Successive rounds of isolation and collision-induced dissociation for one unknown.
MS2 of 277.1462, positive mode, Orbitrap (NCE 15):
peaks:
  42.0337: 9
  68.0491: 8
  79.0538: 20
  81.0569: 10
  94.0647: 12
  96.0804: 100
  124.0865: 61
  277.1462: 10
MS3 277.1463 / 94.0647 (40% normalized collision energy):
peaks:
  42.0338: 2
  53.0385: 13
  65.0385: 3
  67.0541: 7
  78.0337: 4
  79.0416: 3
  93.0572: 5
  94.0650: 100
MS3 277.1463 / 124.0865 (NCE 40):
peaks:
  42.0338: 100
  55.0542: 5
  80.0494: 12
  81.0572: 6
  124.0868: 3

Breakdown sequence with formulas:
C14H18FN4O+, minus C8H8FNO gives C6H10N3+
adduct	[M+H]+
formula	C14H17FN4O
smiles	Cc1ccc(F)cc1C(=O)NC(C)(C)c1cn(C)nn1
